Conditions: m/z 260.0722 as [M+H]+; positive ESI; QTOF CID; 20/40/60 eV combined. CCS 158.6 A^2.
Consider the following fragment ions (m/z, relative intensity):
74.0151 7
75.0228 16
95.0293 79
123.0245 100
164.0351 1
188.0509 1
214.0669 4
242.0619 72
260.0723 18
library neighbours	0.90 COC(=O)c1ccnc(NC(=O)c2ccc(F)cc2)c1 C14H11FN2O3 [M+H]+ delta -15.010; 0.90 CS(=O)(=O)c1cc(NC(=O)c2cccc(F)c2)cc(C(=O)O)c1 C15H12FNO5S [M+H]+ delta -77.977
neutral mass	259.0645
formula	C14H10FNO3
fragments	242.0619 C14H9FNO2+, 214.0669 C13H9FNO+, 123.0245 C7H4FO+, 95.0293 C6H4F+, 75.0228 C6H3+, 74.0151 C6H2+
smiles	O=C(O)c1cccc(NC(=O)c2ccc(F)cc2)c1
name	3-(4-fluorobenzamido)benzoic acid
